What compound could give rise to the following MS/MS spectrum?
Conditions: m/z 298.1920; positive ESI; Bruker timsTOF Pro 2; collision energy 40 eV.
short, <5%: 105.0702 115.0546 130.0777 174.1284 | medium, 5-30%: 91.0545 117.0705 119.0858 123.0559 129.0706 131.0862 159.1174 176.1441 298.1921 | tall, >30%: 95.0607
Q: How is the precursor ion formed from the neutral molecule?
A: [M+H]+
Q: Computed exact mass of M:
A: 297.1841
Q: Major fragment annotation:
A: 131.0862 C10H11+; 123.0559 C6H7N2O+; 95.0607 C5H7N2+
Q: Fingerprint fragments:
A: 91.0545 = benzyl/tropylium
Q: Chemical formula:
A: C18H23N3O
Q: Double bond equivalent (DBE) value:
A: 9
Q: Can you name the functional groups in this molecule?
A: amide; benzene ring; pyrrolidine; pyrazole
Q: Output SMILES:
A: CCc1ccc(C2CCN(C(=O)Cc3cnn(C)c3)C2)cc1
